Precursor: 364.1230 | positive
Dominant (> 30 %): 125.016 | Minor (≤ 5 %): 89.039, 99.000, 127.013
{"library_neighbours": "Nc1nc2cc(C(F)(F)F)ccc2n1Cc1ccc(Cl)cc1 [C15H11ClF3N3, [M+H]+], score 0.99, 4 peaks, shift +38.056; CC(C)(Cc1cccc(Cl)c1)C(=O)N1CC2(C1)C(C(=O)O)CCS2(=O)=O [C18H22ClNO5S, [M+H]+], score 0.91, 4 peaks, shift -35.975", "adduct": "[M+H]+", "formula": "C18H19ClFN3O2", "precursor_ion": "C18H20ClFN3O2+", "fragments": "125.016 C7H6Cl+", "groups": "amide; tertiary amine; benzene ring; aryl fluoride; aryl chloride", "smiles": "CCN(CC(=O)Nc1ccc(F)c(C(N)=O)c1)Cc1ccc(Cl)cc1", "instrument": "Bruker timsTOF Pro 2", "collision_energy": "40 eV", "ccs": "183.8"}
